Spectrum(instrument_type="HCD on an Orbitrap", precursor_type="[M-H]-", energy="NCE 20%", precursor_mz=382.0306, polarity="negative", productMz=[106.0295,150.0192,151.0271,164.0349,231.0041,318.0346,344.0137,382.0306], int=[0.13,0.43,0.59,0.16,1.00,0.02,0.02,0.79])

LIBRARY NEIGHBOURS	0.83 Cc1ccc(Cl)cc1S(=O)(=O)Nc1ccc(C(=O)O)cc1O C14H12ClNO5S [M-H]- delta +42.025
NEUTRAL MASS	383.0392
FORMULA	C15H8F7NO3
GROUPS	carboxylic acid; phenol; aniline nitrogen; benzene ring; trifluoromethyl; aryl fluoride
SMILES	O=C(O)c1cc(NCc2c(F)c(F)c(C(F)(F)F)c(F)c2F)ccc1O
NAME	Nelonemdaz
